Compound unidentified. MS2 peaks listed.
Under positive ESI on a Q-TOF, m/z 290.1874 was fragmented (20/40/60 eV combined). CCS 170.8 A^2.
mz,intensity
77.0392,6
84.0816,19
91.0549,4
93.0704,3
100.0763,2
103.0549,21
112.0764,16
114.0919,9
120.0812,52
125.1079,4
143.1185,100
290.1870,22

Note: [M+H]+ assumed; M = 290.1874 - 1.0073 = 289.1801 Da.
Entry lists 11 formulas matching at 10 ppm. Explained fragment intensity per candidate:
C13H24FN3O3 -0.2 ppm, 65%
C16H23N3O2 +3.8 ppm, 100%
C13H27N3O2S -7.9 ppm, 65%
C9H20FN9O +9.1 ppm, 91%
C16H23N3O2 (+3.8 ppm, RDBE 7) gives the best fit to the product ions.
Annotated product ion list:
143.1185 C7H15N2O+, loss of C9H9NO
120.0812 C8H10N+, loss of C8H14N2O2; phenylalanine immonium
114.0919 C6H12NO+, loss of C10H12N2O
112.0764 C6H10NO+, loss of C10H14N2O
103.0549 C8H7+, loss of C8H17N3O2
84.0816 C5H10N+, loss of C11H14N2O2; tetrahydropyridinium (piperidine type)
77.0392 C6H5+, loss of C10H19N3O2; phenyl
Substructures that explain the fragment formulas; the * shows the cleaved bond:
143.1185 *N1CCCC(C(=O)NC)C1
120.0812 *C(N)Cc1ccccc1
103.0549 *C(*)Cc1ccccc1
84.0816 *C1CCCN(*)C1
The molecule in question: 1-(2-amino-3-phenylpropanoyl)-N-methylpiperidine-3-carboxamide (C16H23N3O2), SMILES CNC(=O)C1CCCN(C(=O)C(N)Cc2ccccc2)C1.
Caveat: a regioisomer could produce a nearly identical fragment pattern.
